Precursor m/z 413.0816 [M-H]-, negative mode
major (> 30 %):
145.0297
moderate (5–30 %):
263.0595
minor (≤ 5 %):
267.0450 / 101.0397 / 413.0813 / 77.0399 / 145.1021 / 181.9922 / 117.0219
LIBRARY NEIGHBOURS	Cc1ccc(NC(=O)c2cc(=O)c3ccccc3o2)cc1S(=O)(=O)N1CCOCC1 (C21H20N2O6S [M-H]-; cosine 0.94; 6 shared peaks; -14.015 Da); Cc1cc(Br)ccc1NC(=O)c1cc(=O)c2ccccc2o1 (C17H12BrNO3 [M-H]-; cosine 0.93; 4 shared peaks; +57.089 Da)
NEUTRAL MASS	414.0886
FORMULA	C20H18N2O6S
FRAGMENTS	145.0297 C9H5O2-; 101.0397 C8H5-
GROUPS	amide, sulfonamide, benzene ring, morpholine
SMILES	O=C(Nc1ccc(S(=O)(=O)N2CCOCC2)cc1)c1cc(=O)c2ccccc2o1
INSTRUMENT	Bruker timsTOF Pro 2
COLLISION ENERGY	40 eV
CCS	203.4
